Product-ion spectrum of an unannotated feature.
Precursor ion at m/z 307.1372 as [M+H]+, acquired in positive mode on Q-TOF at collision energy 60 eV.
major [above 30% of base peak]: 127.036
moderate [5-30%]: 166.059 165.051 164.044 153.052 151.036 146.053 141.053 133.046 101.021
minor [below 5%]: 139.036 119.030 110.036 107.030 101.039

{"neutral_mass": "306.1292", "precursor_ion": "C15H17F2N4O+", "fragments": "166.059 C10H8F2+, 165.051 C10H7F2+, 164.044 C10H6F2+, 153.052 C9H7F2+, 151.036 C9H5F2+, 141.053 C8H7F2+, 139.036 C8H5F2+, 127.036 C7H5F2+", "formula": "C15H16F2N4O", "rdbe": "9", "groups": "urea; benzene ring; piperidine; pyrazole; aryl fluoride", "smiles": "O=C(Nc1cn[nH]c1)N1CCC(c2ccc(F)c(F)c2)CC1"}
